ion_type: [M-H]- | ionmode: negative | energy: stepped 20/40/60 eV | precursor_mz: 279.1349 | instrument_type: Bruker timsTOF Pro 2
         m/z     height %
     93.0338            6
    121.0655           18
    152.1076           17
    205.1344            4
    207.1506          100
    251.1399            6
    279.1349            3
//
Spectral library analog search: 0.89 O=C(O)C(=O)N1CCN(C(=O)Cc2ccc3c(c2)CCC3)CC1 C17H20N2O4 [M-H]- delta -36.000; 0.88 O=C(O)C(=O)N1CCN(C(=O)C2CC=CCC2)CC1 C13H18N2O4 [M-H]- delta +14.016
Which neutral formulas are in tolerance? C14H20N2O4 (-0.5 ppm), C9H21ClN6O2 (+2.6 ppm), C12H17FN6O (-9.3 ppm); 19 CHNOPSFCl formulas within 10 ppm
Formula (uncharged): C14H20N2O4
Main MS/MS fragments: 251.1399 C13H19N2O3-, 207.1506 C12H19N2O-, 152.1076 C9H14NO-, 121.0655 C8H9O-, 93.0338 C6H5O-
Best-matching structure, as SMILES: O=C(O)C(=O)N1CCN(C(=O)CC2=CCCCC2)CC1
Exam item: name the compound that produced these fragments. 2-{4-[2-(cyclohex-1-en-1-yl)acetyl]piperazin-1-yl}-2-oxoacetic acid
